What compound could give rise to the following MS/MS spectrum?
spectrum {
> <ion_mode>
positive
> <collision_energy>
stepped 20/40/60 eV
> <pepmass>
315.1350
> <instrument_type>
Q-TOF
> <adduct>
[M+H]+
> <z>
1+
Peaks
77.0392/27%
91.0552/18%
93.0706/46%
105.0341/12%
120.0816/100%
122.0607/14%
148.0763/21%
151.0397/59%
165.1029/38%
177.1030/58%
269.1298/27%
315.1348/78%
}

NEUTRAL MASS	314.1267
PRECURSOR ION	C17H19N2O4+
FRAGMENTS	177.1030 C10H13N2O+; 165.1029 C9H13N2O+; 151.0397 C8H7O3+; 120.0816 C8H10N+; 93.0706 C7H9+
FORMULA	C17H18N2O4
RDBE	10
GROUPS	carboxylic acid; amide; pyridine; furan
SMILES	c1ccc(C(=O)N2CCc3occc3C2C(=O)O)nc1C(C)C
